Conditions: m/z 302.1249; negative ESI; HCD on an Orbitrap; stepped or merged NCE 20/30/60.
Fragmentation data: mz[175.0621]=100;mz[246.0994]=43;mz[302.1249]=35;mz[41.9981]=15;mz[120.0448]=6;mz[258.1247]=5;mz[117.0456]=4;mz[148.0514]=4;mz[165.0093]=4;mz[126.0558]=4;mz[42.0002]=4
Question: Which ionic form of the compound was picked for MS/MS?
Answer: [M-H]-
Question: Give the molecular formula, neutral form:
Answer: C14H17N5O3
Question: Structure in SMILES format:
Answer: CCC(=O)NC(C)C(=O)Nc1cccc(-c2n[nH]c(=O)[nH]2)c1
